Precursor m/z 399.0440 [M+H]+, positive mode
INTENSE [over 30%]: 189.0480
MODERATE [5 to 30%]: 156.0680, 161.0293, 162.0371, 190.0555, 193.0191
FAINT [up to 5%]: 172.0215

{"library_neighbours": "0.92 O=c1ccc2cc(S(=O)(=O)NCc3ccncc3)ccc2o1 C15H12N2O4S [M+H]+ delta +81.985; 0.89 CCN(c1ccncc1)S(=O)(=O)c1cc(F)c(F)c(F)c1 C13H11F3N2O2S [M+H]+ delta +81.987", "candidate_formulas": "C12H15ClN2O11 (+0.7 ppm), C17H13F3N2O2S2 (-0.8 ppm), C8H15F4N6O2PS2 (-1.1 ppm), C11H20Cl2O11 (-3.9 ppm); 124 CHNOPSFCl formulas within 5 ppm", "formula": "C17H13F3N2O2S2", "smiles": "O=S(=O)(NCc1ccnc(-c2ccsc2)c1)c1ccccc1C(F)(F)F", "instrument": "Orbitrap ID-X", "collision_energy": "60% (normalized)"}
